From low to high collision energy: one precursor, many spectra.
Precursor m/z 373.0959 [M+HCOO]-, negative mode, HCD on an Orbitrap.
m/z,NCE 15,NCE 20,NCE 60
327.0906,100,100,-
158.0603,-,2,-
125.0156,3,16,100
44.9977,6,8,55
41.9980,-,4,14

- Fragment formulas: 327.0906 C18H16ClN2O2-, 41.9980 CNO-
- Give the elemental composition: C18H17ClN2O2
- Annotated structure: O=C(Cc1ccc(Cl)cc1)NC1CC(=O)N(c2ccccc2)C1
